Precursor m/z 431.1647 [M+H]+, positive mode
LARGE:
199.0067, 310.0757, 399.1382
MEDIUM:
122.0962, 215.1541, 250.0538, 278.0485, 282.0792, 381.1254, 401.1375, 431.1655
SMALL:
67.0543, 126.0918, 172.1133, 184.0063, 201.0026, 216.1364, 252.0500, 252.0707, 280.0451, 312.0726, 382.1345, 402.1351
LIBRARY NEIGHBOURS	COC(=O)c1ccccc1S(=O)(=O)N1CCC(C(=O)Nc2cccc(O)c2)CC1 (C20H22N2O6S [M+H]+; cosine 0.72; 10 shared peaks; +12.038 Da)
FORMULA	C22H26N2O5S
RDBE	11
SMILES	COC(=O)c1ccccc1S(=O)(=O)N1CCC(C(=O)Nc2cc(C)ccc2C)CC1
INSTRUMENT	Bruker timsTOF Pro 2
COLLISION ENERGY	20 eV
CCS	200.8
